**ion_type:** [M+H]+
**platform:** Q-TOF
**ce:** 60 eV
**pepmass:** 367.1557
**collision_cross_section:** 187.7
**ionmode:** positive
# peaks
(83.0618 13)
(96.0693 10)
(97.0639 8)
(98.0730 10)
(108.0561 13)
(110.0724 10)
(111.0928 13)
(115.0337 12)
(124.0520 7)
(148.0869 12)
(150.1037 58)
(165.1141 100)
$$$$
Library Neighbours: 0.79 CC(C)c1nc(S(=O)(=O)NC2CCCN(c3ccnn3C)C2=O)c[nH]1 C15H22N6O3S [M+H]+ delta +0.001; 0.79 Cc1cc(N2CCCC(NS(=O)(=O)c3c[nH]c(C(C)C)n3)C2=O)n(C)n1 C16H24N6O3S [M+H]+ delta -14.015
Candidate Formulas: C15H22N6O3S (+2.8 ppm), C13H24F5N2O2P (-3.1 ppm), C20H22N4OS (-8.2 ppm); 88 CHNOPSFCl formulas within 10 ppm
Formula: C15H22N6O3S
Groups: lactam; sulfonamide; imidazole; pyrazole
Smiles: CCn1cc(S(=O)(=O)NC2CCCN(c3ccn(C)n3)C2=O)nc1C
